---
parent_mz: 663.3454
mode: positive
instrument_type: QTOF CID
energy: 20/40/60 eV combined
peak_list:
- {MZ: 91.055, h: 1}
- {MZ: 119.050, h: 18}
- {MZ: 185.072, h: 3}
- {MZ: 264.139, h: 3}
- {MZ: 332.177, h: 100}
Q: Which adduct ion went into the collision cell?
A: [2M+H]+
Q: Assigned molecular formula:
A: C21H21N3O
Q: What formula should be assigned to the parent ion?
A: C42H43N6O2+
Q: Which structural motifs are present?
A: amide; benzene ring; pyrrolidine; imidazole
Q: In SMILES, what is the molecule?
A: c1nccn1Cc1cccc(C(=O)N2CCC(c3ccccc3)C2)c1
